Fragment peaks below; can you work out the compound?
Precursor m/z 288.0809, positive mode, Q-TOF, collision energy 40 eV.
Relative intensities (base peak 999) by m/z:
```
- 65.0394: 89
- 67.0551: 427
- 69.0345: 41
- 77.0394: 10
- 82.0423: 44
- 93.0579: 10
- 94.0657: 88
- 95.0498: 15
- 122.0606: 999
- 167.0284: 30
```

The [M+H]+ assignment implies a neutral mass of 288.0809 - 1.0073 = 287.0736 Da.
Searched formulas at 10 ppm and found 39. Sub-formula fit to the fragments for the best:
C9H8F3N7O -2.2 ppm, 100%
C14H13N3O2S +2.7 ppm, 100%
C11H11F6NO -3.0 ppm, 100%
C19H10FNO -3.5 ppm, 100%
C10H13N3O7 -6.0 ppm, 100%
Both C14H13N3O2S and C10H13N3O7 annotate the same product ions, yet the formula is C14H13N3O2S (+2.7 ppm, RDBE 10).
Here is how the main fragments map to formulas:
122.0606 C7H8NO+, loss of C7H6N2OS
94.0657 C6H8N+, loss of C8H6N2O2S
Annotation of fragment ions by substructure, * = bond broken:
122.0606 *Cc1ncc(C2CC2)o1
The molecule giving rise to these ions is Cc1csc2c(=O)n(Cc3ncc(C4CC4)o3)cnc12 (C14H13N3O2S).
Be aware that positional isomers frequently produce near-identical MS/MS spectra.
